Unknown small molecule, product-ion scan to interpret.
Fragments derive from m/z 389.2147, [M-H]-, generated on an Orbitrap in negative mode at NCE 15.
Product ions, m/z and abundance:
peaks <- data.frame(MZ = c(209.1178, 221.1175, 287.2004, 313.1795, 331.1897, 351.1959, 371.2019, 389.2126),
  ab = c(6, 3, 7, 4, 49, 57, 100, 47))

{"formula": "C20H32F2O5", "smiles": "CCCCC(F)(F)C1(O)CCC2C(CC(=O)C2CCCCCCC(=O)O)O1", "name": "Lubiprostone"}
